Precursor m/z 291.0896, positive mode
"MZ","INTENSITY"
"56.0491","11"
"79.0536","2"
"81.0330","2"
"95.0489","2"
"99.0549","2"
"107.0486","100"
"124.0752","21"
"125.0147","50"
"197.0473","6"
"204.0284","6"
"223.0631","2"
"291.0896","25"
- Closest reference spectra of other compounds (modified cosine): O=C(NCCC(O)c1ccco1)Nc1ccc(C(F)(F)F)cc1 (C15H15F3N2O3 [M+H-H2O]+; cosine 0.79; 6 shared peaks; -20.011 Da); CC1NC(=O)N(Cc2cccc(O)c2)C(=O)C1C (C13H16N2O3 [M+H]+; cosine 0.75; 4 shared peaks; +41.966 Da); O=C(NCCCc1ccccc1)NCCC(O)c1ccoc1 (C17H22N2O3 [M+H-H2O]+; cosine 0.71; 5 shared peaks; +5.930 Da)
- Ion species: [M+H-H2O]+
- Suggest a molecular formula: C15H17ClN2O3
- Compound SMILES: O=C(NCCC(O)c1ccco1)NCc1ccc(Cl)cc1
- MS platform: Orbitrap ID-X
- CE: NCE 15
